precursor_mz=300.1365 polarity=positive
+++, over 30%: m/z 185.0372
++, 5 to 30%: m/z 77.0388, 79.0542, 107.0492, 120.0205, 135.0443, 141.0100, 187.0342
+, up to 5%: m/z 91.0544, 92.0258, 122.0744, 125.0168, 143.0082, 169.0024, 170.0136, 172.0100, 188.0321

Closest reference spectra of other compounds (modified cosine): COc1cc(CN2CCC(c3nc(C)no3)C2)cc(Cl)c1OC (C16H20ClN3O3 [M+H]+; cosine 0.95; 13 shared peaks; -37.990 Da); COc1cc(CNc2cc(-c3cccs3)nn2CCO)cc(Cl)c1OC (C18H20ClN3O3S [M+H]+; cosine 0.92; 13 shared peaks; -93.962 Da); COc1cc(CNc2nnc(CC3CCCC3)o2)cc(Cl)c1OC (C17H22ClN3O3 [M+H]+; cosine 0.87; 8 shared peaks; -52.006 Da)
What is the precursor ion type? [M+H]+
Candidate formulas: C10H19F2N3O5 (-0.2 ppm), C15H22ClNO3 (+1.3 ppm), C11H15F2N7O (-4.7 ppm), C13H18F5NO (-5.5 ppm), C8H16F3N7O2 (-8.5 ppm); 30 CHNOPSFCl formulas within 10 ppm
Molecular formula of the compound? C15H22ClNO3
Fragment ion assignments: 185.0372 C9H10ClO2+, 141.0100 C7H6ClO+, 135.0443 C8H7O2+, 79.0542 C6H7+, 77.0388 C6H5+
Diagnostic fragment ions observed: 107.0492 = hydroxybenzyl; 77.0388 = phenyl
Q: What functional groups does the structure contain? alcohol; methoxy; secondary amine; benzene ring; aryl chloride
Any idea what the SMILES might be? COc1cc(CNC2CCC(O)CC2)cc(Cl)c1OC
MS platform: Bruker timsTOF Pro 2
CE: 40 eV
Collision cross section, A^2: 176.0
